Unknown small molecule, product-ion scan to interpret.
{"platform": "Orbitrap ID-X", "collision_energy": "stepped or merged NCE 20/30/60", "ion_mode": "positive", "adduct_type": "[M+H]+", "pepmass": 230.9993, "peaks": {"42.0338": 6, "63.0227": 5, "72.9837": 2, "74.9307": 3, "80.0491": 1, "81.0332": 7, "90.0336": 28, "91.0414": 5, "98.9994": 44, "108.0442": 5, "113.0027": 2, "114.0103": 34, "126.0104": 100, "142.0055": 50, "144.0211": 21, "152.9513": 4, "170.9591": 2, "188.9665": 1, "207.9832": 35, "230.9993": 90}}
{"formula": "C8H7ClN2O2S", "name": "diazoxide", "smiles": "CC1=NS(=O)(=O)c2cc(Cl)ccc2N1"}
